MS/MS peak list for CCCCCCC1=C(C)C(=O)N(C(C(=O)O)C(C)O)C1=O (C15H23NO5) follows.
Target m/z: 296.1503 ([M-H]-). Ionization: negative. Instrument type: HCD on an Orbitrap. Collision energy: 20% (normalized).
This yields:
208.133=1.00 [C12H18NO2-] / 234.149=0.32 [C14H20NO2-] / 208.170=0.28 [C13H22NO-] / 296.149=0.12 [C15H22NO5-] / 195.102=0.05 [C11H15O3-] / 179.144=0.05 / 252.159=0.04 [C14H22NO3-] / 252.123=0.03 [C13H18NO4-] / 194.118=0.03 [C11H16NO2-]
